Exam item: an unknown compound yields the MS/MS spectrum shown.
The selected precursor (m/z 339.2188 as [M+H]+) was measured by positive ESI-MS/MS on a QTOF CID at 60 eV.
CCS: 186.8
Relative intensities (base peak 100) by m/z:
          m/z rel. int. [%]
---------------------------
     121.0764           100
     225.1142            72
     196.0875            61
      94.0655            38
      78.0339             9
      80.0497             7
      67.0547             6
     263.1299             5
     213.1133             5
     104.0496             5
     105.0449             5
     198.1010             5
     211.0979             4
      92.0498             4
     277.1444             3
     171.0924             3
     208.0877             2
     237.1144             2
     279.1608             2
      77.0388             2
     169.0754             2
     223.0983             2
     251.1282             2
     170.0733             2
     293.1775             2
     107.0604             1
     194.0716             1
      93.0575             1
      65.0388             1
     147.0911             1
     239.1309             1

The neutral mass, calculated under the [M+H]+ assumption, is 339.2188 - 1.0073 = 338.2115 Da.
10 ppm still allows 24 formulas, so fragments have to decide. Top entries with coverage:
C20H26N4O +2.5 ppm, 95%
C10H24F2N10O +3.7 ppm, 61%
C13H23FN10 +7.1 ppm, 57%
C20H26N4O accounts for the largest share of fragment intensity and is selected (+2.5 ppm, RDBE 10).
Formulas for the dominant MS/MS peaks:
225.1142 C13H13N4+, loss of C7H14O
196.0875 C12H10N3+, loss of C8H17NO
121.0764 C7H9N2+, loss of C13H18N2O
94.0655 C6H8N+, loss of C14H19N3O
80.0497 C5H6N+, loss of C15H21N3O
78.0339 C5H4N+, loss of C15H23N3O
67.0547 C5H7+, loss of C15H20N4O
Fragment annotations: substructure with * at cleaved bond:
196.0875 *c1nc(-c2ccccn2)nc2c1CCC2
121.0764 *c1nc(*)c2c(n1)CCC2
80.0497 *c1ccccn1
78.0339 *c1ccccn1
The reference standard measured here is 4-propyl-1-[2-(pyridin-2-yl)-5H,6H,7H-cyclopenta[d]pyrimidin-4-yl]piperidin-4-ol, C20H26N4O, CCCC1(O)CCN(c2nc(-c3ccccn3)nc3c2CCC3)CC1.
